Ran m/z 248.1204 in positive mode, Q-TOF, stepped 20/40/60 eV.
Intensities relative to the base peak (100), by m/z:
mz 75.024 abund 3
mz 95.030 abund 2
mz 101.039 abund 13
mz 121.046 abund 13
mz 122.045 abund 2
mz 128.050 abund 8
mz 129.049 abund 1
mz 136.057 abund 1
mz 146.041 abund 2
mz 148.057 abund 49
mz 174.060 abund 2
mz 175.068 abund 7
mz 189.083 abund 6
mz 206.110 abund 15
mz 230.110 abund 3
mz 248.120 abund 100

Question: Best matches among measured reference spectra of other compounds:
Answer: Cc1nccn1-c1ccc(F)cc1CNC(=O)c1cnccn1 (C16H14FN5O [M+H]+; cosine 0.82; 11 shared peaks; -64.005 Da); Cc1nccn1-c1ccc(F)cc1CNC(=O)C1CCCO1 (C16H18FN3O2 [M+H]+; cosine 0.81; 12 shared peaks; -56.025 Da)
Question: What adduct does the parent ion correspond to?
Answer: [M+H]+
Question: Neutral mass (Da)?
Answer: 247.1121
Question: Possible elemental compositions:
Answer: C15H18ClN (+1.4 ppm), C5H16ClF2N7 (+3.0 ppm), C13H14FN3O (+4.2 ppm), C8H14F5N3 (+9.4 ppm), C10H18FN3OS (-9.5 ppm); 11 CHNOPSFCl formulas within 10 ppm
Question: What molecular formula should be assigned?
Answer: C13H14FN3O
Question: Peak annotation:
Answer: 206.110 C11H13FN3+; 189.083 C11H10FN2+; 175.068 C10H8FN2+; 148.057 C9H7FN+
Question: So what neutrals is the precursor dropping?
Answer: C2H2O (ketene) to 206.110
Question: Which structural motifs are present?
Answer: amide, benzene ring, imidazole, aryl fluoride
Question: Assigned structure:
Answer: CC(=O)NCc1cc(F)ccc1-n1ccnc1C
Question: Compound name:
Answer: N-{[5-fluoro-2-(2-methyl-1H-imidazol-1-yl)phenyl]methyl}acetamide
